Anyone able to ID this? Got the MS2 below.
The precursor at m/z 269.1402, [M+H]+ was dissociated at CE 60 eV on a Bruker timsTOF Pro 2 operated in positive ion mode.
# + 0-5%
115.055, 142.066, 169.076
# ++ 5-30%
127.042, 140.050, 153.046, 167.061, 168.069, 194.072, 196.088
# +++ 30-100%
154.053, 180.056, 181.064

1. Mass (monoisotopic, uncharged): 268.1324
2. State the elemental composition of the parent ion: C15H17N4O+
3. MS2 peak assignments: 194.072 C12H8N3+; 180.056 C11H6N3+; 168.069 C11H8N2+; 167.061 C11H7N2+; 154.053 C10H6N2+
4. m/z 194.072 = C12H8N3+
5. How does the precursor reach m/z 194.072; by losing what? C3H9NO
6. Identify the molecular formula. C15H16N4O
7. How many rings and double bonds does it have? 10
8. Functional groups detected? amide; aniline nitrogen; nitrile; benzene ring; pyridine
9. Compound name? 2-[(3-cyano-8-methylquinolin-4-yl)amino]-N,N-dimethylacetamide
10. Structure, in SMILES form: C(=O)(CNc1c(C#N)cnc2c(C)cccc12)N(C)C
